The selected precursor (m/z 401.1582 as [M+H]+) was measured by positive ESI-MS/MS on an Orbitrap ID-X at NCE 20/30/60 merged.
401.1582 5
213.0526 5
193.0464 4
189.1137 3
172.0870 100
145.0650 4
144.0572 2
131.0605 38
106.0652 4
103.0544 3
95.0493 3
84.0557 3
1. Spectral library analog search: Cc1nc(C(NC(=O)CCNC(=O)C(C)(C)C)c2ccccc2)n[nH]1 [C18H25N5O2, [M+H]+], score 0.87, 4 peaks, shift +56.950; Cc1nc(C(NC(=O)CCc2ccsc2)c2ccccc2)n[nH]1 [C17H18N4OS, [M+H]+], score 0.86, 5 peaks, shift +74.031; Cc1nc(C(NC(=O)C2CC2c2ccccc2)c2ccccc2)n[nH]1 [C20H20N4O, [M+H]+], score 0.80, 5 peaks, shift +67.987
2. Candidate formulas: C21H19F3N4O (-0.4 ppm), C16H25FN6OS2 (-1.5 ppm), C11H25F4N4O5P (+2.6 ppm), C17H21N8O2P (-4.0 ppm); 66 CHNOPSFCl formulas within 5 ppm
3. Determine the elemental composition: C21H19F3N4O
4. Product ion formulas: 213.0526 C11H8F3O+, 172.0870 C10H10N3+, 145.0650 C10H9O+
5. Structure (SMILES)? Cc1nc(C(NC(=O)C2CC2c2ccc(C(F)(F)F)cc2)c2ccccc2)n[nH]1
